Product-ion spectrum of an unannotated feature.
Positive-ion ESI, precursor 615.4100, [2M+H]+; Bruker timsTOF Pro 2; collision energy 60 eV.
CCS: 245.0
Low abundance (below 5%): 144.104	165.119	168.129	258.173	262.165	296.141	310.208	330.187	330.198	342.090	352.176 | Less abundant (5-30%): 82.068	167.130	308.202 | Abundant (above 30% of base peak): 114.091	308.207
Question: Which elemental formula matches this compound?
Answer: C15H25N5O2
Question: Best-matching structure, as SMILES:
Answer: COC1CC(C(=O)NCc2nnc3n2CCCCC3)N(C)C1
